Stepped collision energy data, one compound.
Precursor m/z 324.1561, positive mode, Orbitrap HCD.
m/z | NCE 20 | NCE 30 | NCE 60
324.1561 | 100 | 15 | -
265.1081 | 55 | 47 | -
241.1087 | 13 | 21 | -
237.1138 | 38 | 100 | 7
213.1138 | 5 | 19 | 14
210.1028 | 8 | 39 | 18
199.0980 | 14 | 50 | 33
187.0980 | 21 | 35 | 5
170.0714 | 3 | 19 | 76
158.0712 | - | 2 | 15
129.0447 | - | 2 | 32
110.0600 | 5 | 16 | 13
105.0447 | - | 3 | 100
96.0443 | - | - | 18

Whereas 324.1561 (C16H18N7O+) is the most intense fragment under gentle conditions, 105.0447 (C6H5N2+) prevails under harsh ones.
ADDUCT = [M+H]+
FRAGMENTS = 241.1087 C13H13N4O+; 213.1138 C12H13N4+; 210.1028 C13H12N3+; 199.0980 C11H11N4+; 187.0980 C10H11N4+; 170.0714 C10H8N3+; 158.0712 C9H8N3+; 105.0447 C6H5N2+
FORMULA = C16H17N7O
SMILES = Cc1cc(N2CC(O)(c3cnnn3C)C2)nc(-c2ccccn2)n1
